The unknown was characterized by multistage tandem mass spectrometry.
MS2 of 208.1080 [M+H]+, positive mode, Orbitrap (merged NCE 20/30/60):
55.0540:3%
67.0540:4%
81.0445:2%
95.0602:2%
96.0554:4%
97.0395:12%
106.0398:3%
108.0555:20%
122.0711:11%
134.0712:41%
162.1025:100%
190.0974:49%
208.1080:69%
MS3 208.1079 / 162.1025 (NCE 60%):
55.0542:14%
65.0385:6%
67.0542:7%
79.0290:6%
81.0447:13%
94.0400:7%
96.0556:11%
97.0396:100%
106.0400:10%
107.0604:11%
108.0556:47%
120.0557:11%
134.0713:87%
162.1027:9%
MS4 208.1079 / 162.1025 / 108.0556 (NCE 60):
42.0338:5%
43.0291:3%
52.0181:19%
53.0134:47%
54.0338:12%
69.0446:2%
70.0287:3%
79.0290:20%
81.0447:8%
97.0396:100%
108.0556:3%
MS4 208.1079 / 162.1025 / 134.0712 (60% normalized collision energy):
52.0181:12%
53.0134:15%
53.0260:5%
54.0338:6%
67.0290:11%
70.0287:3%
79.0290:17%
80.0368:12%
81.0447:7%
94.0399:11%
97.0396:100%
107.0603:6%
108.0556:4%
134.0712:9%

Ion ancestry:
C10H14N3O2+, minus CH2O2 gives C9H12N3+, minus C4H6 gives C5H6N3+
C10H14N3O2+, minus CH2O2 gives C9H12N3+, minus C2H4 gives C7H8N3+
{"formula": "C10H13N3O2", "smiles": "O=C(O)C1CCCN(c2ncccn2)C1", "name": "1-(pyrimidin-2-yl)piperidine-3-carboxylic acid"}
